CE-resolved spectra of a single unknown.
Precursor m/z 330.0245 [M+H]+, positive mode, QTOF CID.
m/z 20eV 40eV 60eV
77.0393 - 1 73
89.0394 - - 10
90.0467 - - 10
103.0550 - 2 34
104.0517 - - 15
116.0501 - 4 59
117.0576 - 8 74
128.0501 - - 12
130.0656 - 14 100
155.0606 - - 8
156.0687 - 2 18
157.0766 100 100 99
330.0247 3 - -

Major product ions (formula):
157.0766 C10H9N2+, 156.0687 C10H8N2+, 128.0501 C9H6N+, 77.0393 C6H5+
Anyone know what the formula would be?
C15H12BrN3O
Candidate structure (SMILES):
O=c1ccc(Br)cn1Cc1ccn(-c2ccccc2)n1
